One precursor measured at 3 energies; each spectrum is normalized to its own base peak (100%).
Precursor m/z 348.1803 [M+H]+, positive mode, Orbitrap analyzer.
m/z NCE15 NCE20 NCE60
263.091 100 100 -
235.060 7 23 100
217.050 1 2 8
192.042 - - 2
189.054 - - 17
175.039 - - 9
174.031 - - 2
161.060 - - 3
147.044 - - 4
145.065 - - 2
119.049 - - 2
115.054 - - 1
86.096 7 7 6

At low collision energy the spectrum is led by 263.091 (C14H15O5+); at high energy, 235.060 (C12H11O5+) takes over.
1. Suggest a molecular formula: C19H25NO5
2. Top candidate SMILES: CCOC(=O)c1c(C)oc2c(CN3CCCCC3)cc(OC)c(O)c12
